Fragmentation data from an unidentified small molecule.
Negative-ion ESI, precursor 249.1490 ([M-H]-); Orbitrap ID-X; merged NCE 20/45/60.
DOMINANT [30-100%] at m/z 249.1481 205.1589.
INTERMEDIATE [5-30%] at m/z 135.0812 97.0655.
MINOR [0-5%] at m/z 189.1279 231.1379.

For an [M-H]- ion, the uncharged species has mass 249.1490 + 1.0073 = 250.1563 Da.
Q: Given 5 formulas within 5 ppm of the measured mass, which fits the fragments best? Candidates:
C10H23ClN4O +0.9 ppm, 13%
C13H24F2S -1.6 ppm, 0%
C9H23N4O2P +1.7 ppm, 66%
C15H22O3 -2.5 ppm, 100%
C8H19FN6O2 +3.7 ppm, 47%
Note: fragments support C15H22O3 best. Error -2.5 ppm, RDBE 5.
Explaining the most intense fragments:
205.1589 C14H21O-, loss of carbon dioxide (CO2)
135.0812 C9H11O-, loss of C6H10O2
97.0655 C6H9O-, loss of C9H12O2
Putative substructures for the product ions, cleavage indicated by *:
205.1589 *C(=C)C1CCC2(C)CCCC(=C)C2C1O
135.0812 *C(O)C1C(=C)CCCC1(*)C
ID: C=C(C(=O)O)C1CCC2(C)CCCC(=C)C2C1O  FORMULA: C15H22O3
Superclass/class: Sesquiterpenoids
